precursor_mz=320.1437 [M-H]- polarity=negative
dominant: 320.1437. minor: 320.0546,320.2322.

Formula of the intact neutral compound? C16H23N3O2S. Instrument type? Orbitrap ID-X. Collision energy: 20% (normalized).
